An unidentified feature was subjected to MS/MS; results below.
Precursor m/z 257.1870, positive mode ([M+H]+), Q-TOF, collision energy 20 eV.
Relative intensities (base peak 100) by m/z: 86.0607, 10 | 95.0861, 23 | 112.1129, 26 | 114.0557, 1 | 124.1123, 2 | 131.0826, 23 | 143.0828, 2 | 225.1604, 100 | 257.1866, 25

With [M+H]+ as the ion type, we get M = 257.1870 - 1.0073 = 256.1797.
Accurate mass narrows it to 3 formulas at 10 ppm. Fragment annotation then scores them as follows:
C13H24N2O3 +4.0 ppm, 100%
C11H21FN6 -5.7 ppm, 33%
C13H24F4 -6.6 ppm, 0%
Discriminating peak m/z 225.1604: C13H24N2O3 explains as C12H21N2O2+; C11H21FN6 has no candidate.
The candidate C13H24N2O3 wins on explained fragment intensity; error +4.0 ppm, RDBE 3.
What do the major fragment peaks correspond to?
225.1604 C12H21N2O2+, loss of methanol (CH4O)
131.0826 C5H11N2O2+, loss of C8H14O
112.1129 C7H14N+, loss of C6H11NO3
95.0861 C7H11+, loss of C6H14N2O3
86.0607 C4H8NO+, loss of C9H17NO2
Candidate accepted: COC1(C)CC(NC(=O)C2CNCCO2)C1(C)C, C13H24N2O3.
